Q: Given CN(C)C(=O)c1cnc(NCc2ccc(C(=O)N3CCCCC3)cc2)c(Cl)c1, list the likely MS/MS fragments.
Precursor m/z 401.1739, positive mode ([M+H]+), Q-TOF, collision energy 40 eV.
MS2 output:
84.081 8 "C5H10N+"
91.055 24 "C7H7+"
162.092 4 "C10H12NO+"
174.128 21 "C12H16N+"
202.123 100 "C13H16NO+"
273.043 22 "C14H10ClN2O2+"
288.090 5 "C15H15ClN3O+"
316.085 14 "C16H15ClN3O2+"
356.116 51 "C19H19ClN3O2+"
